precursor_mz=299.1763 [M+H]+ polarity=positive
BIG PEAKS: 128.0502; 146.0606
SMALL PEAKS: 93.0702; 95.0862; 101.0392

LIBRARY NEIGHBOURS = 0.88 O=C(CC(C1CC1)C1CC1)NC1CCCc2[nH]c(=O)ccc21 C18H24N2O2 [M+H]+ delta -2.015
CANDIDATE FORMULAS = C10H24ClFN6O (+2.0 ppm), C18H22N2O2 (+3.0 ppm), C13H23ClN6 (+5.9 ppm), C13H20F2N6 (-9.1 ppm), C11H27FN4S2 (+9.7 ppm); 24 CHNOPSFCl formulas within 10 ppm
FORMULA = C18H22N2O2
FRAGMENTS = 146.0606 C9H8NO+, 128.0502 C9H6N+, 95.0862 C7H11+
RDBE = 9
SMILES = O=C1CC(CC(=O)NC2CC3(CCC3)C2)c2ccccc2N1
INSTRUMENT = Bruker timsTOF Pro 2
COLLISION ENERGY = 40 eV
CCS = 176.8
